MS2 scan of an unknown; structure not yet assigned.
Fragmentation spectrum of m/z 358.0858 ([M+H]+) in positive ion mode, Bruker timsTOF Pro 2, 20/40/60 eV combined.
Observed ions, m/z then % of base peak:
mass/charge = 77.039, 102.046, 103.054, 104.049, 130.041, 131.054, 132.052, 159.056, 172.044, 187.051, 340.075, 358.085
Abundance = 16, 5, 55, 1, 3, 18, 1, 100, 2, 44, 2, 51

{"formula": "C17H15N3O4S", "smiles": "CS(=O)(=O)c1ccc(NC(=O)Cc2n[nH]c(=O)c3ccccc23)cc1"}
